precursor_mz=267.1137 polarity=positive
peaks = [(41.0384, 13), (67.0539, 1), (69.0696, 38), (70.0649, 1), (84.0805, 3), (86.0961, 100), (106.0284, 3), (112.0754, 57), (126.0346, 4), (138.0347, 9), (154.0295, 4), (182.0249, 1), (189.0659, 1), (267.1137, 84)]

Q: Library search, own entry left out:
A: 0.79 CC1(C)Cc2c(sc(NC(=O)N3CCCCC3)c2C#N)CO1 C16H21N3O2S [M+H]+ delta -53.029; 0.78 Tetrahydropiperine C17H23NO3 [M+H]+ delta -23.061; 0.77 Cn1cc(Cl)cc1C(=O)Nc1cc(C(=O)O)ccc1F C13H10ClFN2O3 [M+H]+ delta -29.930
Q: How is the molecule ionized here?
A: [M+H]+
Q: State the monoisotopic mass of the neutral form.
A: 266.1067
Q: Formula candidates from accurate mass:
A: C13H15FN2O3 (-0.9 ppm), C8H16ClFN6O (+2.3 ppm), C7H16FN6O2P (+2.9 ppm), C16H14N2O2 (+3.4 ppm), C15H19ClO2 (-3.5 ppm); 10 CHNOPSFCl formulas within 5 ppm
Q: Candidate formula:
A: C13H15FN2O3
Q: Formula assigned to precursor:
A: C13H16FN2O3+
Q: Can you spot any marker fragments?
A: 84.0805 = tetrahydropyridinium (piperidine type)
Q: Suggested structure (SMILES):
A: O=C(O)c1ccc(NC(=O)N2CCCCC2)c(F)c1
Q: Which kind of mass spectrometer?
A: Orbitrap ID-X
Q: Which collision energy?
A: merged NCE 20/30/60
